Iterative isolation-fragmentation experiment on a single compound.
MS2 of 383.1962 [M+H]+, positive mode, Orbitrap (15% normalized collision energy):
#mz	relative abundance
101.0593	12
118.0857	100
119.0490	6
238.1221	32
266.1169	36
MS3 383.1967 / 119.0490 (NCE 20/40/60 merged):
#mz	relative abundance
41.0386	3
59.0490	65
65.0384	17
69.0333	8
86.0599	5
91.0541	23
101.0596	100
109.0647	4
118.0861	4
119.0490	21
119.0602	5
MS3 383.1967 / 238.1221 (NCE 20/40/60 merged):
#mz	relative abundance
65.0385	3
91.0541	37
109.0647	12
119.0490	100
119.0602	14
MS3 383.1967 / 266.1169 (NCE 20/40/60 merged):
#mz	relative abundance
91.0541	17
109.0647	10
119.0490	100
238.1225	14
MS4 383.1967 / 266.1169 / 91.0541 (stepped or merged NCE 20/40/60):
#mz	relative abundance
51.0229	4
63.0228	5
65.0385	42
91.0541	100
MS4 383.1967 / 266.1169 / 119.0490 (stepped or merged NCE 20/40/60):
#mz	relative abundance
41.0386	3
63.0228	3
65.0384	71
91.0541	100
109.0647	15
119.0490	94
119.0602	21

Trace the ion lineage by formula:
C22H27N2O4+, minus C14H20N2O3 gives C8H7O+
C22H27N2O4+, minus C6H11NO3 gives C16H16NO+
C22H27N2O4+, minus C5H11NO2 gives C17H16NO2+, minus C10H9NO2 gives C7H7+
C22H27N2O4+, minus C5H11NO2 gives C17H16NO2+, minus C9H9NO gives C8H7O+
Q: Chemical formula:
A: C22H26N2O4
Q: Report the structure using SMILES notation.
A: COC(=O)CCCNC(=O)C(Cc1ccccc1)NC(=O)c1ccc(C)cc1
